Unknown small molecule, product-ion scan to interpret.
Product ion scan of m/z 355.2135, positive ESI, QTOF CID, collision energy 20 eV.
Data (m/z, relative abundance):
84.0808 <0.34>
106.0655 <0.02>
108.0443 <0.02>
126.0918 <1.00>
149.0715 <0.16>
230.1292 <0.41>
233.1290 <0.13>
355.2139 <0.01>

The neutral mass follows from [M+H]+ as 355.2135 - 1.0073 = 354.2062 Da.
41 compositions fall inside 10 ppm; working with C20H26N4O2 (+1.8 ppm; RDBE 10).
Fragment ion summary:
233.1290 C13H17N2O2+, loss of C7H10N2
230.1292 C13H16N3O+, loss of C7H11NO
149.0715 C8H9N2O+, loss of C12H18N2O
126.0918 C7H12NO+, loss of C13H15N3O
84.0808 C5H10N+, loss of C15H17N3O2; tetrahydropyridinium (piperidine type)
Cleavage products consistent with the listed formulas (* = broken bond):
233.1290 *C(=O)c1ccc(C2CCCCN2C(C)=O)n1C
230.1292 *c1ccc(C(=O)NC(C)c2ccccn2)n1C
149.0715 *C(=O)NC(C)c1ccccn1
126.0918 *C1CCCCN1C(C)=O
Compound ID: 5-(1-acetylpiperidin-2-yl)-1-methyl-N-[1-(pyridin-2-yl)ethyl]-1H-pyrrole-2-carboxamide; molecular formula C20H26N4O2; SMILES CC(=O)N1CCCCC1c1ccc(C(=O)NC(C)c2ccccn2)n1C
Note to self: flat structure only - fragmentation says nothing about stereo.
